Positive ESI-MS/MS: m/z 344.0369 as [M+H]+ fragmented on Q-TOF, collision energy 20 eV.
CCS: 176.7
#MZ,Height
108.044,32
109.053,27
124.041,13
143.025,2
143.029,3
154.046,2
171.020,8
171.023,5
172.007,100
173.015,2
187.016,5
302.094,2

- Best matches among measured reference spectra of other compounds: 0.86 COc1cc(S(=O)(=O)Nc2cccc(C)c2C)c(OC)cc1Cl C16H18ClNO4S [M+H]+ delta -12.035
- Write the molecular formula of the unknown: C14H14ClNO5S
- Fragment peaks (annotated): 172.007 C6H6NO3S+; 171.020 C8H8ClO2+; 109.053 C6H7NO+; 108.044 C6H6NO+
- Tentative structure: COc1cc(S(=O)(=O)Nc2cccc(O)c2)c(OC)cc1Cl
